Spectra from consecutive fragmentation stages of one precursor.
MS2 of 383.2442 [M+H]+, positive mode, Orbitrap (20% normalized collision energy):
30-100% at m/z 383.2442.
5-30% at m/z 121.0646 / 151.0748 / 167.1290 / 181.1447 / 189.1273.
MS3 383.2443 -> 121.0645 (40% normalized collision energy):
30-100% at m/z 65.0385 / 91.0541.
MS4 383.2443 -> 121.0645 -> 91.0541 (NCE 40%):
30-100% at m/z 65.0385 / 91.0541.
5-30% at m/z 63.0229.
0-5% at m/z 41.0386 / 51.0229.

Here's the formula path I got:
C22H31N4O2+ -(C14H22N4O)-> C8H9O+ -(CH2O)-> C7H7+
- Which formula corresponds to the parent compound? C22H30N4O2
- SMILES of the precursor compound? COc1ccccc1C1(C(=O)NCc2nnc3n2CCCCC3)CCCCC1
